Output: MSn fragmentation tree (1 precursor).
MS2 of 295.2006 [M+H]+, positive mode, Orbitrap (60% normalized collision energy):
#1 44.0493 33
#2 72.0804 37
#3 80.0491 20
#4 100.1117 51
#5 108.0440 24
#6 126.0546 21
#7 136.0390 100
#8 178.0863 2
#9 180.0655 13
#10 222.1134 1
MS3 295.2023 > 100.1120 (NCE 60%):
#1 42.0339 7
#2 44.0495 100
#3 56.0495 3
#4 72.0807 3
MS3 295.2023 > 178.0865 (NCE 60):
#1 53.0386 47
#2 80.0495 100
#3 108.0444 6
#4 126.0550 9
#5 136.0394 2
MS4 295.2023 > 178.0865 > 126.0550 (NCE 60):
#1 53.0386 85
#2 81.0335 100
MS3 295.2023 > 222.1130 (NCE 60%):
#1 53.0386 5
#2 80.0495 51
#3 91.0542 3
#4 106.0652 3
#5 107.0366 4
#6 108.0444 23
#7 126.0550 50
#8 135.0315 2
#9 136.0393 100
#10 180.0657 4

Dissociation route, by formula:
C16H27N2O3+ -(C10H13NO3)-> C6H14N+
C16H27N2O3+ -(C6H15NO)-> C10H12NO2+ -(C4H4)-> C6H8NO2+
C16H27N2O3+ -(C4H11N)-> C12H16NO3+
Q: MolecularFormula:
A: C16H26N2O3
Q: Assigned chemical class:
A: Benzenoids > Benzene and substituted derivatives > Benzoic acids and derivatives
Q: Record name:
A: proparacaine
Q: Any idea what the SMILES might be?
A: CCCOc1ccc(C(=O)OCCN(CC)CC)cc1N
